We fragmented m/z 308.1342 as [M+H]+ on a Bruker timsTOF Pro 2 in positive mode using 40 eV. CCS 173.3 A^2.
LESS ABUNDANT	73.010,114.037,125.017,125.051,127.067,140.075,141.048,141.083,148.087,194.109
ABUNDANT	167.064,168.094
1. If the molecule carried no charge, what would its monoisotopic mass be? 307.1267
2. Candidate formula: C14H18FN5S
3. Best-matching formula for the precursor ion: C14H19FN5S+
4. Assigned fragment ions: 194.109 C10H13FN3+, 168.094 C8H11FN3+, 167.064 C8H11N2S+, 141.048 C6H9N2S+, 125.051 C6H6FN2+
5. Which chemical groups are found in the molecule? piperazine; thiazole; pyrimidine; aryl fluoride
6. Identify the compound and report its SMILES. n1c(C)nc(C)c(F)c1N1CCN(c2nc(C)cs2)CC1
